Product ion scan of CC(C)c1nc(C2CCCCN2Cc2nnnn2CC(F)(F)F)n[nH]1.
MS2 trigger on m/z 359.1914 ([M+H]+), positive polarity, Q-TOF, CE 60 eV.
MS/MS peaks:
strong (>30%): 178.1343 [C10H16N3+] 164.1187 [C9H14N3+]
medium (5-30%): 162.1027 [C9H12N3+] 96.0809 [C6H10N+] 150.1022 [C8H12N3+] 207.1608 [C11H19N4+] 163.1102 82.0653 [C5H8N+] 176.1183 [C10H14N3+] 112.0871 [C5H10N3+] 124.0875 [C6H10N3+] 138.1029 [C7H12N3+] 190.1345 [C11H16N3+] 126.1025 [C6H12N3+] 149.0944 148.0869 [C8H10N3+] 136.0873 [C7H10N3+] 95.0605 [C5H7N2+] 92.0499 175.1096
